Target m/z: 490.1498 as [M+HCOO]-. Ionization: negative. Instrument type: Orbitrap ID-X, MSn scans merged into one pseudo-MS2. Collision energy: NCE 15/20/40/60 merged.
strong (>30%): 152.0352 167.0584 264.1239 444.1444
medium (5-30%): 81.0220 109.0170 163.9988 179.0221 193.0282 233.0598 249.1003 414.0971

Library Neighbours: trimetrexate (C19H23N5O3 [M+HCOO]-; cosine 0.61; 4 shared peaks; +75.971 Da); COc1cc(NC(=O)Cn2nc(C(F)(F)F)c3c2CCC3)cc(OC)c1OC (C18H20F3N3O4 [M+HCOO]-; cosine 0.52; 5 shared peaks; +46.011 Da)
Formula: C21H24ClN5O4
Precursor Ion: C22H25ClN5O6-
Fragments: 444.1444 C21H23ClN5O4-; 414.0971 C19H17ClN5O4-; 264.1239 C14H18NO4-; 233.0598 C11H10ClN4-; 193.0282 C8H6ClN4-
Neutral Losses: CH2O2 (formic acid from the adduct) to 444.1444
Groups: amide; methoxy; benzene ring; pyridine; piperidine; aryl chloride
Smiles: COc1cc(NC(=O)C2CCCN(c3nnc4ccc(Cl)cn34)C2)cc(OC)c1OC
Name: 1-{6-CHLORO-[1,2,4]TRIAZOLO[4,3-A]PYRIDIN-3-YL}-N-(3,4,5-TRIMETHOXYPHENYL)PIPERIDINE-3-CARBOXAMIDE
